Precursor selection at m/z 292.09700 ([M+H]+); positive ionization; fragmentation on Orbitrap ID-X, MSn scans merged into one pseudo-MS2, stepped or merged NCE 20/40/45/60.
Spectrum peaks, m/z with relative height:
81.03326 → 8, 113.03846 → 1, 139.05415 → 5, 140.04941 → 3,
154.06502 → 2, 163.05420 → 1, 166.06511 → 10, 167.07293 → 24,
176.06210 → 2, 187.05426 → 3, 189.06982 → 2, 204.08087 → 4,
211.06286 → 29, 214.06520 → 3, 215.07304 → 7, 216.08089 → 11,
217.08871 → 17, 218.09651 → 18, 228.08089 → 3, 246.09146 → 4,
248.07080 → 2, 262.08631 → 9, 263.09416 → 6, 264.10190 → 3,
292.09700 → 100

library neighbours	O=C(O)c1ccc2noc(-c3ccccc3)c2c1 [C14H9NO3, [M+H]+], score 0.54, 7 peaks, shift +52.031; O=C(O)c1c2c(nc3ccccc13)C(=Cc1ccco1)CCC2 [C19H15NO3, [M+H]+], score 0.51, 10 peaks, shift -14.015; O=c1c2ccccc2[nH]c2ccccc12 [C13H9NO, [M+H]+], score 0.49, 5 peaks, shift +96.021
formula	C18H13NO3
fragments	218.09651 C16H12N+, 211.06286 C13H9NO2+, 167.07293 C12H9N+
smiles	c1coc(C=C2CCc3c2nc2ccccc2c3C(=O)O)c1
